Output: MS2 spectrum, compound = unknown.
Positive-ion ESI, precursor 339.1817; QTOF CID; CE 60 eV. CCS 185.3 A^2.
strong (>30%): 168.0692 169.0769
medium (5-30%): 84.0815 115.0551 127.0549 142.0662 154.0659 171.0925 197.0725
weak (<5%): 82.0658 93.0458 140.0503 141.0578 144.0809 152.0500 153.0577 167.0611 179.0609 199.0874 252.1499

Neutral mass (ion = [M+H]+): 339.1817 - 1.0073 = 338.1744 Da.
Even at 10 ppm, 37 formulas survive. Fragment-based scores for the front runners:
C19H22N4O2 +0.4 ppm, 100%
C12H19FN10O +5.0 ppm, 94%
C15H18N10 +8.4 ppm, 95%
The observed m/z 197.0725 matches C12H9N2O+, which is contained in C19H22N4O2 and absent from C15H18N10.
With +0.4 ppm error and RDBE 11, C19H22N4O2 fits the fragments better than the alternatives.
Fragments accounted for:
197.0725 C12H9N2O+, loss of C7H14N2O
179.0609 C12H7N2+, loss of C7H16N2O2
171.0925 C11H11N2+, loss of C8H12N2O2
169.0769 C11H9N2+, loss of C8H14N2O2
168.0692 C11H8N2+, loss of C8H15N2O2
154.0659 C11H8N+, loss of C8H15N3O2
84.0815 C5H10N+, loss of C14H13N3O2; tetrahydropyridinium (piperidine type)
The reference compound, CNC(=O)C1CCCCN1C(=O)c1ccnc(-c2ccccc2)c1N, has the formula C19H22N4O2.
